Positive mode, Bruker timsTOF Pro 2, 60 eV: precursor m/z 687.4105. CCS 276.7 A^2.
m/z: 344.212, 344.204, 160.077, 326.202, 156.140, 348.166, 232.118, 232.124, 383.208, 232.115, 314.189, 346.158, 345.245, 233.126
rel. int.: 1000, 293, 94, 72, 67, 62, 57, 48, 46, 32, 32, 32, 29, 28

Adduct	[2M+H]+
Neutral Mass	343.2008
Formula	C18H25N5O2
Precursor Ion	C36H51N10O4+
Smiles	CC(NC(=O)CCC(C)(C)C)C(=O)Nc1ccc(-n2cncn2)cc1
